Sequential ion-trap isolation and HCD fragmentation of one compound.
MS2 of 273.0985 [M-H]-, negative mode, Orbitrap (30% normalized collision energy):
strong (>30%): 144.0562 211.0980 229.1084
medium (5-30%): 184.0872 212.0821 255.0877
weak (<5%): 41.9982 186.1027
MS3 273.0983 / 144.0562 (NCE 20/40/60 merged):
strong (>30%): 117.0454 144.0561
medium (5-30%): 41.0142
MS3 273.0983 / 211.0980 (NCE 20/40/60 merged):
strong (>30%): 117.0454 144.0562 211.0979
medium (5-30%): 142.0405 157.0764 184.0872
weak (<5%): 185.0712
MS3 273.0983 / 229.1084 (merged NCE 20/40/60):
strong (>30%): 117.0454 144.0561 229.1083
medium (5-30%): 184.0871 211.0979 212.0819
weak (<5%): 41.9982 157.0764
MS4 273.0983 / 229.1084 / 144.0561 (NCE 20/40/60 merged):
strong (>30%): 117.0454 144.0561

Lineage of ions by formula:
C13H13N4O3-, minus C5H7NO3 gives C8H6N3-
C13H13N4O3-, minus CH2O3 gives C12H11N4-
C13H13N4O3-, minus CO2 gives C12H13N4O-, minus C4H7NO gives C8H6N3-
formula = C13H14N4O3
smiles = C(CC(Nc1ncnc2ccccc12)C(=O)O)C(N)=O
